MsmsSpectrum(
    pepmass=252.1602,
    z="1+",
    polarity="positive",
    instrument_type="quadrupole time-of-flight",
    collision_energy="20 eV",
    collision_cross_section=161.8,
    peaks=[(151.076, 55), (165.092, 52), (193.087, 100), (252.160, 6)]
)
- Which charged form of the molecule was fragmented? [M+H]+
- Candidate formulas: C7H21N7OS (+0.4 ppm), C14H21NO3 (+3.1 ppm), C12H18FN5 (-6.8 ppm); 8 CHNOPSFCl formulas within 10 ppm
- Suggest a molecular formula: C14H21NO3
- Formula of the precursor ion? C14H22NO3+
- Fragment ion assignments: 193.087 C11H13O3+; 165.092 C10H13O2+; 151.076 C9H11O2+
- Structure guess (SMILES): COc1cc(CCC(=O)NC(C)C)cc(OC)c1
